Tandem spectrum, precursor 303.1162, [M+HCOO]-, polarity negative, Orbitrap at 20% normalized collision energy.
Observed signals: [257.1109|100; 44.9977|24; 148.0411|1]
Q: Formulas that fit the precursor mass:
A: C12H16F2N2O2 (+0.1 ppm), C14H20ClFO (-2.6 ppm), C7H17ClF2N6 (+3.4 ppm), C15H18N2S (-4.2 ppm), C15H15FN2O (+4.5 ppm); 8 CHNOPSFCl formulas within 5 ppm
Q: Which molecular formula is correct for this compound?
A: C12H16F2N2O2
Q: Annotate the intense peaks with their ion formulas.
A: 257.1109 C12H15F2N2O2-
Q: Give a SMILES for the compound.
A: Cc1ccc(NC(=O)C(C)N)cc1OCC(F)F
